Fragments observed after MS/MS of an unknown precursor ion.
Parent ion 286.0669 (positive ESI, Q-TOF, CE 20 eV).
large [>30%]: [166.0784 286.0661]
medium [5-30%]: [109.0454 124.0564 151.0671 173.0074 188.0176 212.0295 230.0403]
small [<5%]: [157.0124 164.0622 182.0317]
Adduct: [M+H]+
Formula: C11H12FN3O3S
Smiles: O=S(=O)(Nc1noc(CC)n1)c1cccc(F)c1C
